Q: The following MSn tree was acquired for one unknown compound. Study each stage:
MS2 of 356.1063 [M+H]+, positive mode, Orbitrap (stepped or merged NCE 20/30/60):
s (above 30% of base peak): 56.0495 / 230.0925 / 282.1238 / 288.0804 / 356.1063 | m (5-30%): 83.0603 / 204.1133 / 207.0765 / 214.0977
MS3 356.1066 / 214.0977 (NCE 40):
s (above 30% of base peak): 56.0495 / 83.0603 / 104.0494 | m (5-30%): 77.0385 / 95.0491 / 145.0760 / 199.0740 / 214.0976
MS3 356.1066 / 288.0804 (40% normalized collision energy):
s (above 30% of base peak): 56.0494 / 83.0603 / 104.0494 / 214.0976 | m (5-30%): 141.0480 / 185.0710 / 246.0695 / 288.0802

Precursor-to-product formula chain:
C18H18N3O3S+, minus C6H6O2S gives C12H12N3O+
C18H18N3O3S+, minus C4H4O gives C14H14N3O2S+
- Empirical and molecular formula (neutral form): C18H17N3O3S
- Report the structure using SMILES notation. Cc1c(N2C(=O)CSC2c2ccco2)c(=O)n(-c2ccccc2)n1C
